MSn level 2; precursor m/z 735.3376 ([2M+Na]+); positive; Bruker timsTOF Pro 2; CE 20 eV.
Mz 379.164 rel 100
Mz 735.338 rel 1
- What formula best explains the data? C20H24N2O4
